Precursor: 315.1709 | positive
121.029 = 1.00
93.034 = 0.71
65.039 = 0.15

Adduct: [M+H]+
Monoisotopic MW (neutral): 314.1630
Possible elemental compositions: C11H28ClN4O2P (-0.7 ppm), C18H22N2O3 (+1.8 ppm), C15H26ClF3O (+3.8 ppm), C11H27FN4OS2 (+8.2 ppm), C16H21F3N2O (+9.6 ppm); 36 CHNOPSFCl formulas within 10 ppm
Which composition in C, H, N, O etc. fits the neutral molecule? C18H22N2O3
Inferred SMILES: Cc1cc(CN(C)C(=O)c2ccc(OC3CCCC3)cc2)no1
Which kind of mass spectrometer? Bruker timsTOF Pro 2
CE: 60 eV
CCS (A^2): 181.2
